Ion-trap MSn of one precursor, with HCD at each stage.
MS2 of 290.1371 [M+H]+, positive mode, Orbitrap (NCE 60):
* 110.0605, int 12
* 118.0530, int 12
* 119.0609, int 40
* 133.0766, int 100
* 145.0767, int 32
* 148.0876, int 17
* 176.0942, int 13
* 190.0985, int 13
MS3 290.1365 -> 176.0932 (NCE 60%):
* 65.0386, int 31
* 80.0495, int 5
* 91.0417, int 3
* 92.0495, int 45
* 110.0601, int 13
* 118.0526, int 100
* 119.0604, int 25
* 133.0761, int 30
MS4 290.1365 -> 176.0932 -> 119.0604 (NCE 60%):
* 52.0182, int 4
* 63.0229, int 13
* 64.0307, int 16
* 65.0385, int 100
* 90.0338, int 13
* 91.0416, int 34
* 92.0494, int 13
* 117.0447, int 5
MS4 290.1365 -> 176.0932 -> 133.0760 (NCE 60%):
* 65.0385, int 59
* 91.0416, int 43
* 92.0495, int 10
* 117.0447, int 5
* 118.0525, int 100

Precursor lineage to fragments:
C12H16N7O2+ -(C4H6N2O2)-> C8H10N5+ -(CH3N3)-> C7H7N2+
C12H16N7O2+ -(C4H6N2O2)-> C8H10N5+ -(HN3)-> C8H9N2+
1. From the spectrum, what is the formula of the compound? C12H15N7O2
2. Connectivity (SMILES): Cn1nnnc1-c1cccc(NC(=O)CNC(=O)CN)c1
